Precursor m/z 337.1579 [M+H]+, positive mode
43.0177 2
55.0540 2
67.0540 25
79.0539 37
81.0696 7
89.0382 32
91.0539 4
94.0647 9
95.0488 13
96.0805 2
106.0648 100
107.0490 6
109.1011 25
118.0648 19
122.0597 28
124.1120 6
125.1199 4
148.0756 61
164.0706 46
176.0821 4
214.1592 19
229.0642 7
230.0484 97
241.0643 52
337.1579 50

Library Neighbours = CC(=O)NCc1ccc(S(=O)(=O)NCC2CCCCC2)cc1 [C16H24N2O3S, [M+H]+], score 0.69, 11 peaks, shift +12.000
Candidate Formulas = C17H24N2O3S (-0.4 ppm), C25H20O (-2.4 ppm), C10H24N8OS2 (-2.5 ppm); 24 CHNOPSFCl formulas within 5 ppm
Formula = C17H24N2O3S
Fragments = 241.0643 C10H13N2O3S+, 148.0756 C9H10NO+, 118.0648 C8H8N+, 109.1011 C8H13+, 106.0648 C7H8N+, 89.0382 C7H5+, 79.0539 C6H7+, 67.0540 C5H7+
Name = N-[(4-{2-azaspiro[3.5]nonane-2-sulfonyl}phenyl)methyl]acetamide
Smiles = CC(=O)NCc1ccc(S(=O)(=O)N2CC3(CCCCC3)C2)cc1
Instrument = Orbitrap ID-X
Collision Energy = stepped or merged NCE 20/30/60
